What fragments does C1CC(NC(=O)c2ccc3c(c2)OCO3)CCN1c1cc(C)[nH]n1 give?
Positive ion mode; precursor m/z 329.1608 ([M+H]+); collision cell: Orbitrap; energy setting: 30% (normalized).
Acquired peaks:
110.0711 27 [C5H8N3+]; 149.0232 81 [C8H5O3+]; 162.1025 3 [C9H12N3+]; 164.1181 100 [C9H14N3+]; 232.0971 3 [C13H14NO3+]; 329.1605 23 [C17H21N4O3+]
